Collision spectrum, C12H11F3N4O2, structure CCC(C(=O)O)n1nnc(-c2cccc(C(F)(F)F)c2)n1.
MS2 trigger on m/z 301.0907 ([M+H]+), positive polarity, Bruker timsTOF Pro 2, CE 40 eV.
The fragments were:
- big peaks (over 30%): 172.0378	215.0548
- mid-size peaks (5 to 30%): 109.0459	145.0269	158.0349	187.0487
- small peaks (up to 5%): 139.0360	160.0373	167.0423
CCS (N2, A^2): 167.2
